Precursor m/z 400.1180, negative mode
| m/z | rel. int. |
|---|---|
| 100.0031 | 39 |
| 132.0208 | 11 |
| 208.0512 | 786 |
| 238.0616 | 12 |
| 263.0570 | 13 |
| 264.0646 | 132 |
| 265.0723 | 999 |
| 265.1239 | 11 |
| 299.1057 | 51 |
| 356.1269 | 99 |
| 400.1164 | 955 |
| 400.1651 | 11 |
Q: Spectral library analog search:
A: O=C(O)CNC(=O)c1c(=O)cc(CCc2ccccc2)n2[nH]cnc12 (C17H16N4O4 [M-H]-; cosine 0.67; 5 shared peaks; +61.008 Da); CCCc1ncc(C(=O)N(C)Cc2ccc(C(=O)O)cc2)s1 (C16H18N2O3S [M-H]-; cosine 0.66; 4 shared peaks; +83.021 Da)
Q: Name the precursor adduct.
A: [M-H]-
Q: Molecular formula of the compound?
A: C24H19NO5
Q: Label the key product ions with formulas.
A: 265.0723 C16H11NO3-; 264.0646 C16H10NO3-; 208.0512 C14H8O2-
Q: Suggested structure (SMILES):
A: O=C(O)CNC(=O)c1c(-c2ccccc2)oc2ccc(OCc3ccccc3)cc12
Q: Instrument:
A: Orbitrap ID-X
Q: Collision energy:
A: NCE 20
